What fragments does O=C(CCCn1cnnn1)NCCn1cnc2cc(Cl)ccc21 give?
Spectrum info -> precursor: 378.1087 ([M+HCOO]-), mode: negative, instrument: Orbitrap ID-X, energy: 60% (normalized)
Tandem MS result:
strong (>30%) | 151.006, 69.020 [CHN4-]
medium (5-30%) | 61.988
weak (<5%) | 41.014
